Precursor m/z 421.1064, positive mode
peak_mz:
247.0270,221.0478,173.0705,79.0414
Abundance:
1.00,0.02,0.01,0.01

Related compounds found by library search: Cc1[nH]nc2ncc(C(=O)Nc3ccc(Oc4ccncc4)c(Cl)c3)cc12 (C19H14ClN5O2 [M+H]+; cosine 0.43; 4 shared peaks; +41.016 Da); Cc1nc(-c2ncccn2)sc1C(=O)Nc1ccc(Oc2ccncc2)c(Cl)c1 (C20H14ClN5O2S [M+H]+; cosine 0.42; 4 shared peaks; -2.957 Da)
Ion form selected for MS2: [M+H]+
Monoisotopic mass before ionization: 420.0989
Formula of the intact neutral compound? C22H17ClN4O3
Title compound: N-[3-chloro-4-(pyridin-4-yloxy)phenyl]-2-(3-methyl-4-oxo-3,4-dihydrophthalazin-1-yl)acetamide
Top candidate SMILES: Cn1nc(CC(=O)Nc2ccc(Oc3ccncc3)c(Cl)c2)c2ccccc2c1=O
MS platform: Orbitrap ID-X
Which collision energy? NCE 45%
